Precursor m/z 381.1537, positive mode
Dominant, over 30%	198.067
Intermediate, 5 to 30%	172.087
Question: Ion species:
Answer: [M+H]+
Question: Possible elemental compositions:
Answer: C18H19F3N4O2 (+1.1 ppm), C11H26ClFN4O7 (-2.6 ppm), C15H26ClFN4O2S (+4.0 ppm); 108 CHNOPSFCl formulas within 10 ppm
Question: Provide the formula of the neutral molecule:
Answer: C18H19F3N4O2
Question: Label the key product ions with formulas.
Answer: 172.087 C10H10N3+
Question: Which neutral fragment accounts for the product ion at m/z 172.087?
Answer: C8H10F3NO2
Question: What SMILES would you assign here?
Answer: O=C(Nc1cnc(-c2ccccc2)nc1)NC(CC1CCCO1)C(F)(F)F
Question: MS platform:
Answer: Bruker timsTOF Pro 2
Question: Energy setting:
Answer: 40 eV
Question: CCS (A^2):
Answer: 192.2
